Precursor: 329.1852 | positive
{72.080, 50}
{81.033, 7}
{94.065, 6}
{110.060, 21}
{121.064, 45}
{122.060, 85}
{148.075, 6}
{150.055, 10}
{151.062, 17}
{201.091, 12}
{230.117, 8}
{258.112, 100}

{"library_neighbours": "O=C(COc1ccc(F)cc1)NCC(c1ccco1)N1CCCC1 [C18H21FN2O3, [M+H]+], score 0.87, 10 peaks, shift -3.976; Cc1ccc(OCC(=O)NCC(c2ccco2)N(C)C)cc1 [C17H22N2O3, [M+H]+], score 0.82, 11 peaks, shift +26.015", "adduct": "[M+H]+", "formula": "C19H24N2O3", "neutral_losses": "C4H9N (pyrrolidine) to 258.112", "smiles": "Cc1ccc(OCC(=O)NCC(c2ccco2)N2CCCC2)cc1", "instrument": "Orbitrap ID-X", "collision_energy": "30% (normalized)"}
